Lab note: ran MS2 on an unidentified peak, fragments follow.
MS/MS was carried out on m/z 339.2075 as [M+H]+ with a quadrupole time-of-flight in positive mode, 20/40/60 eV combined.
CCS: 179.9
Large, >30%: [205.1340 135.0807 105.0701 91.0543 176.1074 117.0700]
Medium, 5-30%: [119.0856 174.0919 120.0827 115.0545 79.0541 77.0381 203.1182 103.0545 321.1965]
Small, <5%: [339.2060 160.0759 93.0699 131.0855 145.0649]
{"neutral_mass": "338.1994", "formula": "C21H26N2O2", "smiles": "CC(NCC1CC(=O)N(C)C1c1ccccc1)c1cccc(CO)c1"}
